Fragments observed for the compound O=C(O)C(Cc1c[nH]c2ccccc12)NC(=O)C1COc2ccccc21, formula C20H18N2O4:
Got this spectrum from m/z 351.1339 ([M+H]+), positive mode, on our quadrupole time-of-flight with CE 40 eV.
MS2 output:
M [5-30%]: 118.066 [C8H8N+]; 132.082 [C9H10N+]; 142.065 [C10H8N+]; 144.081 [C10H10N+]; 170.061 [C11H8NO+]. S [30-100%]: 91.055 [C7H7+]; 119.050 [C8H7O+]; 130.066 [C9H8N+]; 146.061 [C9H8NO+]; 159.093 [C10H11N2+]; 188.071 [C11H10NO2+].
